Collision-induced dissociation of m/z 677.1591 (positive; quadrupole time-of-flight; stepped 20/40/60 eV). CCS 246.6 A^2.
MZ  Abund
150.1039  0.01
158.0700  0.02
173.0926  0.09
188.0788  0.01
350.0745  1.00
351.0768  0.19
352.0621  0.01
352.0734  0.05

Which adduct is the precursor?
[2M+Na]+
Provide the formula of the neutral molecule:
C14H15F2N3O2S
Which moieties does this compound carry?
sulfone; benzene ring; aryl fluoride
Candidate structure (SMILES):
O=S(=O)(Cc1nnc2n1CCCCC2)c1cc(F)ccc1F
